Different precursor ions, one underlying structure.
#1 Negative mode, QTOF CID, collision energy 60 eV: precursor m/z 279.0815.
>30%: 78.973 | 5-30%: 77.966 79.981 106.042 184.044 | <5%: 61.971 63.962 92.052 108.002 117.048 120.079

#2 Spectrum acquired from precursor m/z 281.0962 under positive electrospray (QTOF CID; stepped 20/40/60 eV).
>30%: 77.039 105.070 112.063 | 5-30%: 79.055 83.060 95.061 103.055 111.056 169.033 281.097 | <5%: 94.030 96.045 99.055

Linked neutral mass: 280.0888 from 279.0815 as [M-H]-; 280.0889 from 281.0962 as [M+H]+
Top-ranked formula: C13H16N2O3S. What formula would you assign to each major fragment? from the [M+H]+ precursor, 112.063 C5H8N2O+, 105.070 C8H9+, 103.055 C8H7+, 79.055 C6H7+, 77.039 C6H5+. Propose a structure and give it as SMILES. CCc1ccccc1S(=O)(=O)NCCc1cnoc1.
